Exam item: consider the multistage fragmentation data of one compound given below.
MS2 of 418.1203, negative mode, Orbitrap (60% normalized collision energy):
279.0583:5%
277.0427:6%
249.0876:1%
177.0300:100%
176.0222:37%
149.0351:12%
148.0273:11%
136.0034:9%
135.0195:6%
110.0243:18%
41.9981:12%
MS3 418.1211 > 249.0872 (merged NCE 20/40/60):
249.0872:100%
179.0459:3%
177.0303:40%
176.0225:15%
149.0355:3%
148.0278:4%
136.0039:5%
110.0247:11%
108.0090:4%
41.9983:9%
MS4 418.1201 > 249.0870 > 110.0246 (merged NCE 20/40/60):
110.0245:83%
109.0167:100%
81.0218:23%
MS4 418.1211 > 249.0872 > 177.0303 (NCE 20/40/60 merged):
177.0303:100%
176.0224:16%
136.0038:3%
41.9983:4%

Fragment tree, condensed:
C20H18F2N3O5- -(C8H5F2NO)-> C12H13N2O4- -(C7H9NO2)-> C5H4NO2-
C20H18F2N3O5- -(C8H5F2NO)-> C12H13N2O4- -(C4H8O)-> C8H5N2O3-
What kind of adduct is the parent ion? [M-H]-
Molecular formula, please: C20H19F2N3O5
Predicted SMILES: CC1CCOC2Cn3cc(C(=O)NCc4ccc(F)cc4F)c(=O)c(O)c3C(=O)N12
Compound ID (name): Dolutegravir
